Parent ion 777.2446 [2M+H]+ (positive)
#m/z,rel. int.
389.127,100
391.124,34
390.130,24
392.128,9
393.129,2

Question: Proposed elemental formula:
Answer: C20H21ClN2O4
Question: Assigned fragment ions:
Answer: 389.127 C20H22ClN2O4+
Question: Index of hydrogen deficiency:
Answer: 11
Question: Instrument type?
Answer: Bruker timsTOF Pro 2
Question: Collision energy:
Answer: 40 eV
Question: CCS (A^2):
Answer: 268.9
